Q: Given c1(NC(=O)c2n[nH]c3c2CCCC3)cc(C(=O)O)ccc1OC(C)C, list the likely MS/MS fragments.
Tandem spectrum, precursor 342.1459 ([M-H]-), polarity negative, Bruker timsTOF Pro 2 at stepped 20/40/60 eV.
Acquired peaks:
m/z (Th)   rel. int.  label
--------------------------------
282.0883   1.00       C15H12N3O3-
238.0991   0.24       C14H12N3O-
342.1466   0.11       C18H20N3O4-
134.0251   0.07       C7H4NO2-
255.1014   0.07
107.0377   0.07       C6H5NO-
108.0458   0.07       C6H6NO-
254.0936   0.06       C14H12N3O2-
300.0995   0.06       C15H14N3O4-
152.0354   0.04       C7H6NO3-
229.0617   0.02
121.0772   0.02       C7H9N2-
Collision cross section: 186.5
